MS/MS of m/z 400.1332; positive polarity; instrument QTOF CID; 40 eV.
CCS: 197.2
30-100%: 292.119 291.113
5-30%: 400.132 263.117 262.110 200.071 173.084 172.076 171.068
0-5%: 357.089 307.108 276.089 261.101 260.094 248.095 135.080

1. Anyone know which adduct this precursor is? [M+H]+
2. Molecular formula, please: C20H21N3O4S
3. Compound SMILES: COc1ccc2nc(C)cc(C(=O)Nc3ccc(S(=O)(=O)N(C)C)cc3)c2c1
